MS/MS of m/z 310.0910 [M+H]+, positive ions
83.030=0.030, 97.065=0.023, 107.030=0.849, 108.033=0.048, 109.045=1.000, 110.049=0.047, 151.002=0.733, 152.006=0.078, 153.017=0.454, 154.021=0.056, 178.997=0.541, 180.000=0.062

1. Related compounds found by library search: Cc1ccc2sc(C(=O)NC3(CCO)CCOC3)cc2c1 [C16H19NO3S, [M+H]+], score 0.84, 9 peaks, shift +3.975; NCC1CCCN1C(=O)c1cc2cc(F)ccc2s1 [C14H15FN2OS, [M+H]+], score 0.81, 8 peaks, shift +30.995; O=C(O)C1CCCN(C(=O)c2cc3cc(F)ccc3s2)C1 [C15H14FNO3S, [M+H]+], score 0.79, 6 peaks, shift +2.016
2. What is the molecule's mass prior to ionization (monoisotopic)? 309.0835
3. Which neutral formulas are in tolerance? C15H16FNO3S (+0.7 ppm), C11H15N7S2 (+2.2 ppm), C15H14ClF2N3 (-2.3 ppm), C8H19ClF2N3O3P (+5.4 ppm); 47 CHNOPSFCl formulas within 10 ppm
4. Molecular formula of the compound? C15H16FNO3S
5. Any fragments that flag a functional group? 109.045 = fluorobenzyl
6. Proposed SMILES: O=C(NC1(CO)CCOCC1)c1cc2cc(F)ccc2s1
7. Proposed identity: 5-fluoro-N-[4-(hydroxymethyl)oxan-4-yl]-1-benzothiophene-2-carboxamide
8. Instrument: Bruker timsTOF Pro 2
9. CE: 60 eV
10. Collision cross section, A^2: 169.3
